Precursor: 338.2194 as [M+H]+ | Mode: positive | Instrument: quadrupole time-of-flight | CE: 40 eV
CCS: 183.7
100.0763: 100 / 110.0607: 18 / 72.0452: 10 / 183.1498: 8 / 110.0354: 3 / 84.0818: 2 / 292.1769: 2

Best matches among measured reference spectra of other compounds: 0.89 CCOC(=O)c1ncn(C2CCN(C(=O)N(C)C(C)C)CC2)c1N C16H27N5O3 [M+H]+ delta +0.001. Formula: C16H27N5O3. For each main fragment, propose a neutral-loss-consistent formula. 110.0607 C6H8NO+, 100.0763 C5H10NO+, 72.0452 C3H6NO+. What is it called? ethyl 5-amino-1-[1-(diethylcarbamoyl)piperidin-4-yl]-1H-imidazole-4-carboxylate. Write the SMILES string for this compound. CCOC(=O)c1ncn(C2CCN(C(=O)N(CC)CC)CC2)c1N.
